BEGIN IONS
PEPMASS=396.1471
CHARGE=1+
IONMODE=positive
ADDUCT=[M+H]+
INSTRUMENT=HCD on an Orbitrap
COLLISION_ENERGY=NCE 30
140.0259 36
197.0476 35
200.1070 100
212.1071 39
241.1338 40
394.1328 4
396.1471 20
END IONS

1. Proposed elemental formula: C22H22ClN3O2
2. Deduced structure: Cc1ccc2c(c1)c(=O)c1c(n2C)CCN(CC(=O)Nc2ccccc2Cl)C1
3. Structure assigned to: N-(2-CHLOROPHENYL)-2-{5,8-DIMETHYL-10-OXO-1H,2H,3H,4H,5H,10H-BENZO[B]1,6-NAPHTHYRIDIN-2-YL}ACETAMIDE
